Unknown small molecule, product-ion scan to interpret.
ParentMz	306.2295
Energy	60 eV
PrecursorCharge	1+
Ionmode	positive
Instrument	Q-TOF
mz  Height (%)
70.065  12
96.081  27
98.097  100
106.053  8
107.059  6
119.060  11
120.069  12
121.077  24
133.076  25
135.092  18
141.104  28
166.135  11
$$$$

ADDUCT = [M+H]+
PRECURSOR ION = C16H28N5O+
FORMULA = C16H27N5O
SMILES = CN(CC1CCc2nccn2C1)C(=O)NCC1CCCN1C
